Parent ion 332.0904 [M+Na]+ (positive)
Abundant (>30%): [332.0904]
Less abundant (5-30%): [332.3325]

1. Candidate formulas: C11H21ClN3O3P (+0.9 ppm), C16H20FNS2 (-3.0 ppm), C18H15NO4 (+3.5 ppm); 23 CHNOPSFCl formulas within 5 ppm
2. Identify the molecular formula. C18H15NO4
3. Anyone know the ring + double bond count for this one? 12
4. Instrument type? Orbitrap ID-X
5. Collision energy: NCE 20
